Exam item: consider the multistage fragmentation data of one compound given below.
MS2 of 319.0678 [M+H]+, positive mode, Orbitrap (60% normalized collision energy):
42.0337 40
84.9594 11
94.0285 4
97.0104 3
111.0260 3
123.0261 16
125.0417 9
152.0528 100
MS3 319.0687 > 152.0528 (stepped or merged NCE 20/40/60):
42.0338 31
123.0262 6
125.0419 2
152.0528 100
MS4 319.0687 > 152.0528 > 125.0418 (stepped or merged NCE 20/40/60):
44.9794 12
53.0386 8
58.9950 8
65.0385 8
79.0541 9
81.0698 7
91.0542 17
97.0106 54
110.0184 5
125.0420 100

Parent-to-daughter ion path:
C14H15N4OS2+ -(C6H5N3OS)-> C8H10NS+ -(CHN)-> C7H9S+
1. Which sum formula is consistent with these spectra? C14H14N4OS2
2. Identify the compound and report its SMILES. Cc1cc(=O)n2nc(CN3CCc4sccc4C3)sc2n1
